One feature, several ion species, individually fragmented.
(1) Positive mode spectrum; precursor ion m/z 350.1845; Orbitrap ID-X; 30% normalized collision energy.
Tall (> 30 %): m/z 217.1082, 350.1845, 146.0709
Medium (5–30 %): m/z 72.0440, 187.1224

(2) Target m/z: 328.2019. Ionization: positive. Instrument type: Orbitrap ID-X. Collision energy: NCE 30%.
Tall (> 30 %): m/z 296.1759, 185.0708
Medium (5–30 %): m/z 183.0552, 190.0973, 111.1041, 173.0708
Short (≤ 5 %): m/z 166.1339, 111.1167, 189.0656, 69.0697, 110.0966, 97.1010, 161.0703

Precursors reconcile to 327.1953 from 350.1845 as [M+Na]+; 327.1946 from 328.2019 as [M+H]+.
1. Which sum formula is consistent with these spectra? C19H25N3O2
2. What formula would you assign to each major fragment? from the [M+Na]+ precursor, 146.0709 C8H8N3+, 72.0440 C3H6NO+
3. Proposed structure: C1C(C)CC(C)CN1C(=O)c1cnn(-c2ccccc2)c1COC
